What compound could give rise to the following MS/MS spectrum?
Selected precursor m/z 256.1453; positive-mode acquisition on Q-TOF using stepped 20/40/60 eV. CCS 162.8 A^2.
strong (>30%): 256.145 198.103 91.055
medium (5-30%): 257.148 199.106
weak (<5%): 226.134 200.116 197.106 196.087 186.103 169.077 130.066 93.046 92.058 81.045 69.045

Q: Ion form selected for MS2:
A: [M+H]+
Q: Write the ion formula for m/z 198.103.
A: C12H12N3+
Q: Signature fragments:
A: 91.055 = benzyl/tropylium
Q: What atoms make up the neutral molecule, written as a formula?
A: C15H17N3O
Q: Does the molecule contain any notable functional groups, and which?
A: alcohol, aniline nitrogen, benzene ring, pyrimidine
Q: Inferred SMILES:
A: OCC1CN(c2ccnc(Cc3ccccc3)n2)C1
